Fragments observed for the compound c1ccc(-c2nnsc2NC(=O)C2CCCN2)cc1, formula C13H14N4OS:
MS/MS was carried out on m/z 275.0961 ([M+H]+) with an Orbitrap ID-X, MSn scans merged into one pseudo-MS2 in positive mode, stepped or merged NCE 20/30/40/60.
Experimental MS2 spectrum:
strong (>30%): 70.0647 117.0572 178.0432
medium (5-30%): 79.0541 89.0385 90.0463 106.0650 178.0327 275.0957
weak (<5%): 44.9793 71.9901 121.0105 123.0261 202.0684 206.0382
